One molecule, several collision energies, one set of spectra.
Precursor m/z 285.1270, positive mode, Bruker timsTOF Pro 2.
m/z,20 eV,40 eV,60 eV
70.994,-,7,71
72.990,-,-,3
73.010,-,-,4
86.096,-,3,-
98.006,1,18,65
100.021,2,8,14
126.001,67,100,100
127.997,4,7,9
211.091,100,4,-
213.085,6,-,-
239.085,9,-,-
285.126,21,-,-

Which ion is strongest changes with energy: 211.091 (C10H15N2OS+) at the low end, 126.001 (C5H4NOS+) at the high end.
What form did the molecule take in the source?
[M+H]+
Molecular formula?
C13H20N2O3S
Propose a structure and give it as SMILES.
C(=O)(NC(C)(C(=O)OCC)C(C)C)c1scnc1C
